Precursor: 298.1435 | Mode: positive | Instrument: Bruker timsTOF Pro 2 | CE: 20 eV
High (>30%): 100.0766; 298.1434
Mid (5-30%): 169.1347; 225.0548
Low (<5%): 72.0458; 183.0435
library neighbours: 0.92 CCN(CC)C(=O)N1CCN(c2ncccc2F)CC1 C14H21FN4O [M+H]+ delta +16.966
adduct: [M+H]+
neutral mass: 297.1356
formula: C13H20ClN5O
groups: urea, piperazine, pyrimidine, aryl chloride
name: 4-(5-chloropyrimidin-4-yl)-N,N-diethylpiperazine-1-carboxamide
smiles: CCN(CC)C(=O)N1CCN(c2ncncc2Cl)CC1
